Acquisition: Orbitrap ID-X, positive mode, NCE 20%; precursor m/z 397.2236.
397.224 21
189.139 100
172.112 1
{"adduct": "[M+H]+", "candidate_formulas": "C22H28N4O3 (+0.5 ppm), C15H28N10OS (-1.3 ppm), C14H32N6O5S (+2.1 ppm); 32 CHNOPSFCl formulas within 5 ppm", "formula": "C22H28N4O3", "smiles": "CC(C(=O)N1CCN(C(=O)c2ccco2)CC1)N1CC(N)C(c2ccccc2)C1"}
